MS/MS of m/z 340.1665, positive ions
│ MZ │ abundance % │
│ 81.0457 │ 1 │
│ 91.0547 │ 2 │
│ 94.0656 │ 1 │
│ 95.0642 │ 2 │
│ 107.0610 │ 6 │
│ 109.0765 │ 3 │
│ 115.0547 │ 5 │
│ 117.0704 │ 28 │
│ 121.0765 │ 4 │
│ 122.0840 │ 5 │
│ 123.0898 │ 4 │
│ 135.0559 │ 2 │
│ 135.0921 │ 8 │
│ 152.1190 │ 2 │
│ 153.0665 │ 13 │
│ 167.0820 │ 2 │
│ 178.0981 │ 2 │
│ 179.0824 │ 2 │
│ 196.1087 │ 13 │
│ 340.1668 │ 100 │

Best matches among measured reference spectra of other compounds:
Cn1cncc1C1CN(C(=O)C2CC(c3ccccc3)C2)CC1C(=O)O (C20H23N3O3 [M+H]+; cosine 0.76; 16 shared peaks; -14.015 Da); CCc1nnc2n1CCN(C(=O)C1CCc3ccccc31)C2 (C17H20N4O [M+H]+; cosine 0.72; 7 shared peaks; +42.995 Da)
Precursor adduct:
[M+H]+
Neutral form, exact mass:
339.1583
Empirical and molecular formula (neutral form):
C19H21N3O3
Fragment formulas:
196.1087 C9H14N3O2+; 153.0665 C7H9N2O2+; 135.0921 C8H11N2+; 122.0840 C7H10N2+; 121.0765 C7H9N2+; 117.0704 C9H9+; 115.0547 C9H7+; 107.0610 C6H7N2+
Substructure-indicative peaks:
91.0547 = benzyl/tropylium
Can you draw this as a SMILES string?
Cn1cncc1C1CN(C(=O)C2CCc3ccccc32)CC1C(=O)O
Common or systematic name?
(3RS,4RS)-1-[(1R)-2,3-dihydro-1H-indene-1-carbonyl]-4-(1-methyl-1H-imidazol-5-yl)pyrrolidine-3-carboxylic acid
MS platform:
Bruker timsTOF Pro 2
Which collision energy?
stepped 20/40/60 eV
CCS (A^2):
178.7
